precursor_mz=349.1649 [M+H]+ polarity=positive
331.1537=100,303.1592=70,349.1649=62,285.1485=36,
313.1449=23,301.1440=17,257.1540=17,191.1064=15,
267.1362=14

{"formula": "C19H24O6", "precursor_ion": "C19H25O6+", "neutral_losses": "H2O (water) to 331.1537; H4O2 (two waters) to 313.1449; CH2O2 (formic acid (or H2O + CO)) to 303.1592", "class": "Steroids and steroid derivatives / Steroid lactones", "np_class": "Terpenoids > Triterpenoids > Quassinoids", "smiles": "CC1=CC(=O)C(O)C2(C)C1CC(=O)C1(C)C3C(=O)OC(C3C)C(O)C12", "name": "Eurycomalactone", "main_genus": "Eurycoma", "instrument": "Orbitrap ID-X", "collision_energy": "20% (normalized)"}
